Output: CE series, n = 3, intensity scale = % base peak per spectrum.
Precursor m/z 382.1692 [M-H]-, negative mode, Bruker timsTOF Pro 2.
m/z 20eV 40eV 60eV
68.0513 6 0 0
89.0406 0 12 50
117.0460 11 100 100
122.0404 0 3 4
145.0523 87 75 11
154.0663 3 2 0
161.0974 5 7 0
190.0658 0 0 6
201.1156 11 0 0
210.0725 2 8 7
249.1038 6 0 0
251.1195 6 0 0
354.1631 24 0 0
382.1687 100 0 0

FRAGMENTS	145.0523 C7H5N4-
FORMULA	C20H22FN5O2
SMILES	COCc1cc(F)ccc1NC(=O)C(C(C)C)n1nnc(-c2ccccc2)n1
